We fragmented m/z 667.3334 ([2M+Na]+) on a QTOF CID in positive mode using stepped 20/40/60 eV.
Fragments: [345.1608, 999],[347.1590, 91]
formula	C17H26N2O2S
rdbe	6
